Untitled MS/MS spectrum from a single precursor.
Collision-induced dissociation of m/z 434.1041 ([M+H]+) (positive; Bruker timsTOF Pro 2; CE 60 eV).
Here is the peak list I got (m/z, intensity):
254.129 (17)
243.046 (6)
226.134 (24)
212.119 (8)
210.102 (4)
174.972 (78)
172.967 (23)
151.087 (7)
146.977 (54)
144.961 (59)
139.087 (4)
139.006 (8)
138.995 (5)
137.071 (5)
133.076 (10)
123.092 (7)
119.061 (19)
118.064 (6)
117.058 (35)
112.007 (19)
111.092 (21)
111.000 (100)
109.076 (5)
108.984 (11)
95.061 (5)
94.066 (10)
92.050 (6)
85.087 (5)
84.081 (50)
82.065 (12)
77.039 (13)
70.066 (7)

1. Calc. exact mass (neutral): 433.0960
2. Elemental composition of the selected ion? C21H22Cl2N3O3+
3. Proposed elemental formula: C21H21Cl2N3O3
4. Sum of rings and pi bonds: 12
5. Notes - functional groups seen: amide, benzene ring, pyrazole, aryl chloride
6. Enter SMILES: c1cccc(-n2c(=O)c(NC(=O)COc3cc(Cl)ccc3Cl)c(C(C)C)n2C)c1
